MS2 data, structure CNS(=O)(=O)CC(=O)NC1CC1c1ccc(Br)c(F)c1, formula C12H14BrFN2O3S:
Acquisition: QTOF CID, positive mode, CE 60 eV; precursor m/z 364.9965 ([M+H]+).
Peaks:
#Product m/z	height
96.036	3
107.031	6
108.038	14
122.052	14
133.046	84
134.053	100
146.052	5
148.055	12
148.065	2
150.068	6
151.078	7
162.073	14
186.956	9
188.954	14
Collision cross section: 172.2
